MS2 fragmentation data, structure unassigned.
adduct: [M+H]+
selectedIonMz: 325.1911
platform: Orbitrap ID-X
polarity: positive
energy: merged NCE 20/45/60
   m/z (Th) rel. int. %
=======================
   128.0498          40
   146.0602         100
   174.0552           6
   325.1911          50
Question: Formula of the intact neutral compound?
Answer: C20H24N2O2
Question: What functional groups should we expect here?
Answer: amide; benzene ring; pyridine; piperidine
Question: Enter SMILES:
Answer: O=C(c1nccc2ccccc12)N1CCC(C2CCOCC2)CC1
Question: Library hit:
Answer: 1-[4-(oxan-4-yl)piperidine-1-carbonyl]isoquinoline
